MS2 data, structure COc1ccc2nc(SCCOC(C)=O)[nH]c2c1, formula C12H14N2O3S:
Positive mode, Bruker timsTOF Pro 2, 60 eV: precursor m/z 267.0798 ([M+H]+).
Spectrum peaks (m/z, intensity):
[87.0447,100]
[94.0656,4]
[105.0450,8]
[108.9983,17]
[111.0141,13]
[122.0611,3]
[123.0686,4]
[133.0403,26]
[136.0095,11]
[136.9935,19]
[137.0172,16]
[138.0244,23]
[148.0635,20]
[152.0169,50]
[164.0042,4]
[165.0121,25]
[166.0200,31]
[179.0272,4]
[180.0362,3]
[181.0435,5]
CCS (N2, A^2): 156.9
